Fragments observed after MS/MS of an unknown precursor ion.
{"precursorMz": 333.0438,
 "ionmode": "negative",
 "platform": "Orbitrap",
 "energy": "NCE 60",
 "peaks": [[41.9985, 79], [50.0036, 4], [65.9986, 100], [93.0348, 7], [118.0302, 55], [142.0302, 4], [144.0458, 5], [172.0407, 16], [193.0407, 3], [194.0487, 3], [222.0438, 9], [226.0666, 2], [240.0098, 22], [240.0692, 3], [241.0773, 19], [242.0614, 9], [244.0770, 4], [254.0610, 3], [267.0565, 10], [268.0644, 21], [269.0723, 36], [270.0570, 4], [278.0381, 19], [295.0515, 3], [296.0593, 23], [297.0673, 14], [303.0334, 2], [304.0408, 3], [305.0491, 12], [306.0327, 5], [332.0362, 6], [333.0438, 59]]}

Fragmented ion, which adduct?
[M-H]-
Elemental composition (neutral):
C19H11ClN2O2
Annotated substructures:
nitrile; benzene ring; pyridine; aryl chloride
Identify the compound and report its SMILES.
c1cccc2c1OCc1c-2[nH]c(=O)c(C#N)c1-c1ccccc1Cl
Give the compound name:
4-(2-chlorophenyl)-2-oxo-1,5-dihydro-2H-chromeno[4,3-b]pyridine-3-carbonitrile
